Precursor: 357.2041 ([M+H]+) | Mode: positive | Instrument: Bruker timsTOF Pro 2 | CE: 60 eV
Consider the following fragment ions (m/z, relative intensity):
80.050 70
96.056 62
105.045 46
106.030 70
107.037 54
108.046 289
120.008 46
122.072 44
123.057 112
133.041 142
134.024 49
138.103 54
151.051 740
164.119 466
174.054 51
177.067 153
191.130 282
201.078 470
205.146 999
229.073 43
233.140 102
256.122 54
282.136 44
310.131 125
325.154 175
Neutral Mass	356.1961
Precursor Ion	C18H25N6O2+
Fragments	325.154 C17H19N5O2+; 205.146 C11H17N4+; 191.130 C10H15N4+; 177.067 C9H9N2O2+; 164.119 C9H14N3+; 151.051 C7H7N2O2+; 133.041 C7H5N2O+; 108.046 C6H6NO+
Formula	C18H24N6O2
Rdbe	10
Groups	amide
Smiles	CC1c2nnc(C3CCCC3)n2CCN1C(=O)c1cc(C(N)=O)cn1C
